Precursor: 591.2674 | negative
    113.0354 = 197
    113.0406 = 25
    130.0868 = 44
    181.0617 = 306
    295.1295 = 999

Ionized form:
[2M-H]-
Neutral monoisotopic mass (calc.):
296.1372
Which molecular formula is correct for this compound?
C14H20N2O5
Looking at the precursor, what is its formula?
C28H39N4O10-
Formula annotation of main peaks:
295.1295 C14H19N2O5-; 181.0617 C8H9N2O3-; 113.0354 C4H5N2O2-
What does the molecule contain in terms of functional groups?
carboxylic acid; amide; furan
Annotated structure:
CCCC(CNC(=O)C(C)NC(=O)c1ccco1)C(=O)O
What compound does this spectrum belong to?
2-({2-[(furan-2-yl)formamido]propanamido}methyl)pentanoic acid
Which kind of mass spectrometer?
Bruker timsTOF Pro 2
Collision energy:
20/40/60 eV combined
CCS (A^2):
233.1
